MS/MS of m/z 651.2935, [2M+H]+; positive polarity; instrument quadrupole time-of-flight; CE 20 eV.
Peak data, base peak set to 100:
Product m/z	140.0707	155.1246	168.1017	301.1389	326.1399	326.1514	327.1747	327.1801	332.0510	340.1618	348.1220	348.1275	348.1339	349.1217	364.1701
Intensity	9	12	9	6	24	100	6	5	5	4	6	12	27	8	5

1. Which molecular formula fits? C18H19N3O3
2. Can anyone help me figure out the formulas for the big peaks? 326.1514 C18H20N3O3+
3. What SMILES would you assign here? O=C1CCCCCCN1Cc1nc(-c2cc3ccccc3o2)no1
4. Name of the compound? 1-{[3-(1-benzofuran-2-yl)-1,2,4-oxadiazol-5-yl]methyl}azocan-2-one
